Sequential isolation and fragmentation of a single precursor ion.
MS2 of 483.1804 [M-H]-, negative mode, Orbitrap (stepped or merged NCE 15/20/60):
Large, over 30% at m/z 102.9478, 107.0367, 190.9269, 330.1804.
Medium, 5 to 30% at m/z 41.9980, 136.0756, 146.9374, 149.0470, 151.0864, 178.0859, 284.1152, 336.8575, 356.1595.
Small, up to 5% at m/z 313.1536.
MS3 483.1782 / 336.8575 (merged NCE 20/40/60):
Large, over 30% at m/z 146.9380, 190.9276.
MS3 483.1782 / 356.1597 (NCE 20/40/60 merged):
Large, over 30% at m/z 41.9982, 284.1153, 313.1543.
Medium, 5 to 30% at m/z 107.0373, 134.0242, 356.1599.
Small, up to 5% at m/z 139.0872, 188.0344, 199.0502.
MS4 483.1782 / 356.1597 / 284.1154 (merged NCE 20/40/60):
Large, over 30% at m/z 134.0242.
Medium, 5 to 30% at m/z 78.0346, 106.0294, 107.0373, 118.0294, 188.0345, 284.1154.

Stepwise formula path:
C25H28ClN4O4-, minus C6H6ClN gives C19H22N3O4-, minus C3H6NO gives C16H16N2O3-
{"formula": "C25H29ClN4O4", "smiles": "CCOc1ccc(NC(=O)CC2C(=O)NC3CCCCC3N2C(=O)Nc2cccc(Cl)c2)cc1", "name": "N-(3-chlorophenyl)-2-[2-(4-ethoxyanilino)-2-oxoethyl]-3-oxooctahydro-1(2H)-quinoxalinecarboxamide"}
